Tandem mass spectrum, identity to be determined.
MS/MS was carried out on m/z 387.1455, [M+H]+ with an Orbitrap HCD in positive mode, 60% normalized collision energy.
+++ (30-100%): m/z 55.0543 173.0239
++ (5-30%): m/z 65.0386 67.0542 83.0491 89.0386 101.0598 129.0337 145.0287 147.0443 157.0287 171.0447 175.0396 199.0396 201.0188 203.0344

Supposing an [M+H]+ ion, M works out to 387.1455 - 1.0073 = 386.1382 Da.
62 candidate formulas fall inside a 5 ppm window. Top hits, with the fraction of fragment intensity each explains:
C19H19FN4O4 -2.1 ppm, 100%
C14H22N6O5S +2.6 ppm, 94%
C21H22O7 +4.3 ppm, 100%
Tie-break: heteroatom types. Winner C21H22O7 (+4.3 ppm, RDBE 11); runner-up C19H19FN4O4 needs more element kinds.
MS2 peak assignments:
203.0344 C11H7O4+, loss of C10H16O3
201.0188 C11H5O4+, loss of C10H18O3
199.0396 C12H7O3+, loss of C9H16O4
173.0239 C10H5O3+, loss of C11H18O4
171.0447 C11H7O2+, loss of C10H16O5
157.0287 C10H5O2+, loss of C11H18O5
83.0491 C5H7O+, loss of C16H16O6
67.0542 C5H7+, loss of C16H16O7
55.0543 C4H7+, loss of C17H16O7
Pieces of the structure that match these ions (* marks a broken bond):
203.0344 *Oc1c2occc2cc2ccc(=O)oc12
201.0188 *Oc1c2occc2cc2ccc(=O)oc12
83.0491 *C(=O)C(C)=CC
55.0543 *C(C)=CC
We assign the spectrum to Tomasin, formula C21H22O7, SMILES CC=C(C)C(=O)OC(COc1c2occc2cc2ccc(=O)oc12)C(C)(C)O.
Class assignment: Furanocoumarins
